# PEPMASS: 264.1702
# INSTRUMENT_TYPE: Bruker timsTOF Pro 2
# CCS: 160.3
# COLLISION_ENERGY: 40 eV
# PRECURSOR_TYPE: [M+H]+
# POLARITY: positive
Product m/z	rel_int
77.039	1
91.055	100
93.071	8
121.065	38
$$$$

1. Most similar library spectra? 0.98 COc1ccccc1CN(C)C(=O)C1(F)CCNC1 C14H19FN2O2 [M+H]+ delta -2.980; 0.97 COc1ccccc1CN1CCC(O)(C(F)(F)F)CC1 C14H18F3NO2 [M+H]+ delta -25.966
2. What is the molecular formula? C14H21N3O2
3. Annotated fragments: 121.065 C8H9O+; 93.071 C7H9+; 91.055 C7H7+
4. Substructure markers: 91.055 = benzyl/tropylium
5. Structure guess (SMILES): c1(OC)ccccc1CN1CCN(C(=O)NC)CC1
6. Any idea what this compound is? 4-[(2-methoxyphenyl)methyl]-N-methylpiperazine-1-carboxamide
